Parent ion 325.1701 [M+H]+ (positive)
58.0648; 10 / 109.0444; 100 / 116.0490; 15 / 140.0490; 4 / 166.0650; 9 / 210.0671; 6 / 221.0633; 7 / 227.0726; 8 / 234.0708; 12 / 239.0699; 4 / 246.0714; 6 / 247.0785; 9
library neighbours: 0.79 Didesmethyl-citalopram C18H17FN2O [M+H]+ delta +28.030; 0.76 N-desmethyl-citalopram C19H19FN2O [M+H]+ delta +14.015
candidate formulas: C23H20N2 (+0.5 ppm), C13H18F2N8 (+1.8 ppm), C15H24N4O2S (+2.5 ppm), C20H21FN2O (-3.0 ppm), C14H29ClN2O2S (-3.1 ppm); 15 CHNOPSFCl formulas within 5 ppm
formula: C20H21FN2O
diagnostic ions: 109.0444 = fluorobenzyl; 58.0648 = dimethyliminium
smiles: CN(C)CCCC1(c2ccc(F)cc2)OCc2cc(C#N)ccc21
name: Escitalopram
instrument: Orbitrap ID-X
collision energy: NCE 60
